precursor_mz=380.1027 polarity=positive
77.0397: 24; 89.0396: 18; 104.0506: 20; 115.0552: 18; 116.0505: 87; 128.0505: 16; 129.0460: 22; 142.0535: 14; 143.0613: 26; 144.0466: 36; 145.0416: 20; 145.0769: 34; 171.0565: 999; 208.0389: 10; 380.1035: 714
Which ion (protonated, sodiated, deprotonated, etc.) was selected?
[M+H]+
What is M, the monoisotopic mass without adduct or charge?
379.0944
Which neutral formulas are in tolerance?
C14H23FN3O2PS2 (+0.2 ppm), C11H20ClF2N3O7 (-1.0 ppm), C18H13F4N3O2 (+2.7 ppm), C15H17F4N3O2S (-6.2 ppm), C15H22FNO5S2 (+8.1 ppm); 139 CHNOPSFCl formulas within 10 ppm
Provide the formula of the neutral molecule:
C18H13F4N3O2
Putative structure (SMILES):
O=C(Nc1ccc(OCC(F)(F)F)c(F)c1)c1cnn(-c2ccccc2)c1
What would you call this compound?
N-[3-fluoro-4-(2,2,2-trifluoroethoxy)phenyl]-1-phenyl-1H-pyrazole-4-carboxamide
Which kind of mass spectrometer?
Bruker timsTOF Pro 2
Energy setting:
stepped 20/40/60 eV
CCS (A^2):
191.7
